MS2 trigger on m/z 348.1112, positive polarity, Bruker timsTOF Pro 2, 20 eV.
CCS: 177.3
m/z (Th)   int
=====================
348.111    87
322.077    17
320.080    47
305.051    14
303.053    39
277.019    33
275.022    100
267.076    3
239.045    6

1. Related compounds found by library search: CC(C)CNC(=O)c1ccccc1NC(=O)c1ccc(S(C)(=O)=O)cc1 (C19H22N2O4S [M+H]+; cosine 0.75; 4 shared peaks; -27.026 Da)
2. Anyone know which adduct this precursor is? [M+H]+
3. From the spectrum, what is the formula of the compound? C17H18ClN3O3
4. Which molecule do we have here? N-[2-chloro-5-(dimethylcarbamoyl)phenyl]-2-ethoxypyridine-4-carboxamide
5. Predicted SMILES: CCOc1cc(C(=O)Nc2cc(C(=O)N(C)C)ccc2Cl)ccn1
